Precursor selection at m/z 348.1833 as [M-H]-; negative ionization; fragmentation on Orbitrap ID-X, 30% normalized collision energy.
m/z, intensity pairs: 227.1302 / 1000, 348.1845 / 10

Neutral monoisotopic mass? 349.1903
Candidate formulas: C20H23N5O (+0.9 ppm), C12H24F5N5O (+1.4 ppm), C12H27N7O3S (+2.8 ppm), C9H26ClF2N9O (-3.2 ppm); 15 CHNOPSFCl formulas within 5 ppm
Determine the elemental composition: C20H23N5O
SMILES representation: Cc1cc(C(=O)N2CCC(c3nc(-c4ccccc4)n[nH]3)CC2)c(C)[nH]1
